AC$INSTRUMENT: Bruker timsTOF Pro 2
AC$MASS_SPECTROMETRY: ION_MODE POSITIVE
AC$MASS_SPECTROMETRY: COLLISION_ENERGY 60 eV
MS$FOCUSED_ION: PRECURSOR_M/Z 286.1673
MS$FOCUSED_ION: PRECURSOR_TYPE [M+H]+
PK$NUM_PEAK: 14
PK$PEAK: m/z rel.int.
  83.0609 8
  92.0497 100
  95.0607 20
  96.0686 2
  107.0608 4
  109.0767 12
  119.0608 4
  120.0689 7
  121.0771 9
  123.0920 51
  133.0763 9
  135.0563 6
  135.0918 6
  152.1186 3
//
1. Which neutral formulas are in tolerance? C13H24N3O2P (-2.1 ppm), C7H21ClFN9 (+2.7 ppm), C15H19N5O (+3.7 ppm); 14 CHNOPSFCl formulas within 10 ppm
2. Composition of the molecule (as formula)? C15H19N5O
3. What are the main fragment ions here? 123.0920 C7H11N2+; 95.0607 C5H7N2+; 92.0497 C6H6N+
4. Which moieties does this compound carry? urea, pyridine, pyrrolidine, imidazole
5. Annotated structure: Cn1ccnc1C1CCN(C(=O)NCc2ccccn2)C1
